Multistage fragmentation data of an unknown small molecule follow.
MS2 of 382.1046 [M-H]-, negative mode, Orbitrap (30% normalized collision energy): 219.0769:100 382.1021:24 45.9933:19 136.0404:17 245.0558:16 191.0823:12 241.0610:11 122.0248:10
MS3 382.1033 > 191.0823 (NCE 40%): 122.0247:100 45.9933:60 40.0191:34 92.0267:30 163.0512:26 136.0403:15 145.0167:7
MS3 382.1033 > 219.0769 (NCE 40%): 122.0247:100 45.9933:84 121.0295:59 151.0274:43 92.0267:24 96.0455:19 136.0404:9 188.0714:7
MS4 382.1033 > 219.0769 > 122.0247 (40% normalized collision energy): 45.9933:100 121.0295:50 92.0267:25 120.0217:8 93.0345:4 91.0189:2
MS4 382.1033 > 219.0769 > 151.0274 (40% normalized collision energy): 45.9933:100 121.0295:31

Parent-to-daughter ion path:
C19H16N3O6- -(C9H5NO4)-> C10H11N2O2-
C19H16N3O6- -(C8H5NO3)-> C11H11N2O3- -(C5H7NO)-> C6H4NO2-
C19H16N3O6- -(C8H5NO3)-> C11H11N2O3- -(C4H6N)-> C7H5NO3-
formula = C19H17N3O6
class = Benzoic acids and derivatives
name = 2-[[1-(4-nitrobenzoyl)pyrrolidine-2-carbonyl]amino]benzoic acid
smiles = O=C(O)c1ccccc1NC(=O)C1CCCN1C(=O)c1ccc([N+](=O)[O-])cc1
